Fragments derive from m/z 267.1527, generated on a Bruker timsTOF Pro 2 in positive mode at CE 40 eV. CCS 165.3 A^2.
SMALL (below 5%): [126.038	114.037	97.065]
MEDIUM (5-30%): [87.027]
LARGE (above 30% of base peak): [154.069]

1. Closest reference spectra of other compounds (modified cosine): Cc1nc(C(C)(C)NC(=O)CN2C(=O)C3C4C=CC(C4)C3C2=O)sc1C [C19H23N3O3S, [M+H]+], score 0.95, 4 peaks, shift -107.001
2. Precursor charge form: [M+H]+
3. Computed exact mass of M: 266.1453
4. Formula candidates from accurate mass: C14H22N2OS (+0.5 ppm), C12H24FO3P (+2.7 ppm), C11H23FN2O2S (-3.8 ppm), C10H22N2O6 (-8.9 ppm); 14 CHNOPSFCl formulas within 10 ppm
5. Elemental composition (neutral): C14H22N2OS
6. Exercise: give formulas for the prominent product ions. 154.069 C8H12NS+, 114.037 C5H8NS+, 97.065 C6H9O+
7. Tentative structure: Cc1nc(C(C)(C)NC(=O)C2CC2(C)C)sc1C
